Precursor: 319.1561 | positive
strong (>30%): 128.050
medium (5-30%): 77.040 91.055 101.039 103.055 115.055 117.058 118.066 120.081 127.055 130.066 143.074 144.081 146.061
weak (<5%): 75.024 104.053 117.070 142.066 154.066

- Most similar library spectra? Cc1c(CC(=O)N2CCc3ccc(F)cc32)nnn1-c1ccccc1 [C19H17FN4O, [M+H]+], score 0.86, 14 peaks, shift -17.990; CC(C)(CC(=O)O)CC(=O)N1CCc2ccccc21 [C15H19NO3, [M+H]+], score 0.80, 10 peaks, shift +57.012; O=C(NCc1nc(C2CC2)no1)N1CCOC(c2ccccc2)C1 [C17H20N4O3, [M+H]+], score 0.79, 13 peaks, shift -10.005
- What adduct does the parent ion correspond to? [M+H]+
- Formula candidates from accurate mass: C19H18N4O (+2.4 ppm), C18H22O5 (+6.6 ppm), C15H24ClFN2O2 (-6.9 ppm); 40 CHNOPSFCl formulas within 10 ppm
- Which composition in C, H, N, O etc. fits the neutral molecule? C19H18N4O
- Identify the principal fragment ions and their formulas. 144.081 C10H10N+; 128.050 C9H6N+; 77.040 C6H5+
- Loss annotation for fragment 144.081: C9H9N3O
- In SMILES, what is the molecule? C1CN(C(=O)Cc2nnn(-c3ccccc3)c2C)c2ccccc21
- MS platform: Bruker timsTOF Pro 2
- CE: 60 eV
- CCS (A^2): 179.5
